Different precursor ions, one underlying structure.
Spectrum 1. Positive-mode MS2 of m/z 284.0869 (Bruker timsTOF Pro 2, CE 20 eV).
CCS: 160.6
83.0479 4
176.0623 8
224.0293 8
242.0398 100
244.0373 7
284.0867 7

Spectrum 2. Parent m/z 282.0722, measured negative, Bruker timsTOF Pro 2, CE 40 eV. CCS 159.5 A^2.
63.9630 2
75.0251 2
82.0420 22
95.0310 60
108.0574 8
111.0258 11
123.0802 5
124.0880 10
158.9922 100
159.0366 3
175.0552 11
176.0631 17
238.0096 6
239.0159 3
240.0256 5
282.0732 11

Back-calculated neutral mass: 283.0796 from 284.0869 as [M+H]+; 283.0795 from 282.0722 as [M-H]-.
Question: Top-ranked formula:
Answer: C12H14FN3O2S
Question: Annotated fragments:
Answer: from the [M-H]- precursor, 240.0256 C9H7FN3O2S-; 238.0096 C9H5FN3O2S-; 158.9922 C6H4FO2S-; 124.0880 C6H10N3-; 95.0310 C6H4F-
Question: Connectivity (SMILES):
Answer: CC(C)n1nccc1NS(=O)(=O)c1cccc(F)c1
